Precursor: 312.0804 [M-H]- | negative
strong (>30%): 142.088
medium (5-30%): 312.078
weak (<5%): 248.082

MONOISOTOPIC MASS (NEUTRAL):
313.0881
Predicted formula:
C15H17ClFNO3
Key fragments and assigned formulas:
142.088 C7H12NO2-
SMILES:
CC1CCC(C(=O)O)CN1C(=O)Cc1c(F)cccc1Cl
Which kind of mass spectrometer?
Bruker timsTOF Pro 2
Energy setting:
20 eV
Collision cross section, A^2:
184.4
